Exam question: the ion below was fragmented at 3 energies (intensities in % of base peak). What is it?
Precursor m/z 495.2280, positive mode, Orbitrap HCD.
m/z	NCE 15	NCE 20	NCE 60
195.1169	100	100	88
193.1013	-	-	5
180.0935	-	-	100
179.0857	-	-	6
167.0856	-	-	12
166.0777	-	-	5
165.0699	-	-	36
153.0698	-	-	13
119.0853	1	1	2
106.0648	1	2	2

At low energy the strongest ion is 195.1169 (C15H15+), but at high energy 180.0935 (C14H12+) outgrows it.
What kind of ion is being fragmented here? [M+H]+. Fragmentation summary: 195.1169 C15H15+, 180.0935 C14H12+. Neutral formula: C31H30N2O4. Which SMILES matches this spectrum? Cc1ccc(C(NC(=O)Cc2ccc3oc(C(O)c4c(C)noc4C)cc3c2)c2ccccc2)c(C)c1.
